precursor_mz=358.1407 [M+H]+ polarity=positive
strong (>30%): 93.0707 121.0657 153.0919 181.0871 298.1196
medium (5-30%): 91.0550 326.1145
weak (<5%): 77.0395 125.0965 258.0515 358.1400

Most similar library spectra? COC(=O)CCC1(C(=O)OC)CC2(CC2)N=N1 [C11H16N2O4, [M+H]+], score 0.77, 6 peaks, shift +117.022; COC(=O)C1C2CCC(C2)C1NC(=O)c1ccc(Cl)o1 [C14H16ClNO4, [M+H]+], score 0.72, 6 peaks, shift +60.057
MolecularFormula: C18H19N3O5
Annotation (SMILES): COC(=O)C1(C(=O)Nc2cccc(-c3noc(=O)[nH]3)c2)CC2(CCC2)C1
Instrument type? Bruker timsTOF Pro 2
Collision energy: 20 eV
CCS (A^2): 190.6
